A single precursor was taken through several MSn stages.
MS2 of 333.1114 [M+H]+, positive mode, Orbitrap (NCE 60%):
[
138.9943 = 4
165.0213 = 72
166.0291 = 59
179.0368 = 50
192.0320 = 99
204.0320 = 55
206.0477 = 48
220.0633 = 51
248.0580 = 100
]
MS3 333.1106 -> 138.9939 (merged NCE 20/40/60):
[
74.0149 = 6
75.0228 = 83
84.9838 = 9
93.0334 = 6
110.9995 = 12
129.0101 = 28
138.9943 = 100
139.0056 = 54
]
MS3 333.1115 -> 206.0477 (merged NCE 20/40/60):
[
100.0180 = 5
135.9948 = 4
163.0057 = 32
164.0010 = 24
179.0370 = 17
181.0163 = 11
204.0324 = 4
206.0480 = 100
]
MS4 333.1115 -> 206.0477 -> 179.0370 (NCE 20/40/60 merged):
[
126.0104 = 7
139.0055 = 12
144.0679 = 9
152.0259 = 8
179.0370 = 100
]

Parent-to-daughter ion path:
C16H18ClN4O2+ -(C6H9NO2)-> C10H9ClN3+ -(CHN)-> C9H8ClN2+
{"formula": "C16H17ClN4O2", "smiles": "O=C(NC1CC1)C1CN(c2cnc3cc(Cl)ccc3n2)CCO1"}
